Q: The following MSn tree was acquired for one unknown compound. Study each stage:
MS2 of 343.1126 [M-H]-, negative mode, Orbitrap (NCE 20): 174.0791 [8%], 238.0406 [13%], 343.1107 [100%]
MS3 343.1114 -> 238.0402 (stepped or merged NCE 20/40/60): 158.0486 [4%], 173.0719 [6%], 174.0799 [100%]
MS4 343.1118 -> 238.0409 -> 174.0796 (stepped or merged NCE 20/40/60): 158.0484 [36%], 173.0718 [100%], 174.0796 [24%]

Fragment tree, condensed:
C18H19N2O3S- -(C8H9)-> C10H10N2O3S- -(O2S)-> C10H10N2O-
FORMULA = C18H20N2O3S
SMILES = Cc1cccc(CS(=O)(=O)Nc2ccc3c(c2)CCC(=O)N3C)c1
